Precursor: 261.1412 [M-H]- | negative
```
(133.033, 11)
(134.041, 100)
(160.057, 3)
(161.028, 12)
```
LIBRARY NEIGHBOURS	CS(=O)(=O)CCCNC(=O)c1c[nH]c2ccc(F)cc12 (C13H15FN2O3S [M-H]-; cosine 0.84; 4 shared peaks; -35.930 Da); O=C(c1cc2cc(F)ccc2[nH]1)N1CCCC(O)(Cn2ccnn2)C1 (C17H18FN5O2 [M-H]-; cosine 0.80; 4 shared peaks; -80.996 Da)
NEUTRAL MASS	262.1481
FORMULA	C15H19FN2O
PRECURSOR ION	C15H18FN2O-
SMILES	CC(NC(=O)c1c[nH]c2cc(F)ccc12)C(C)(C)C
INSTRUMENT	Bruker timsTOF Pro 2
COLLISION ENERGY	40 eV
CCS	165.6
